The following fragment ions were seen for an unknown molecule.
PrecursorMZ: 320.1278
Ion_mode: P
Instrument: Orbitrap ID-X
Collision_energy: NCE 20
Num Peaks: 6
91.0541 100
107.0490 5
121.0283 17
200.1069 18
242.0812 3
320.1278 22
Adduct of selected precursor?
[M+H]+
Parent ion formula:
C20H18NO3+
Can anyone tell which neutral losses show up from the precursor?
C6H6 (benzene) to 242.0812
Key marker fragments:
91.0541 = benzyl/tropylium
Composition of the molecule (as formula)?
C20H17NO3
Anyone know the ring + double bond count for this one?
13
Which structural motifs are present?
amide, phenol, benzene ring
Annotation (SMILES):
O=C(Nc1ccc(O)cc1)c1ccccc1OCc1ccccc1
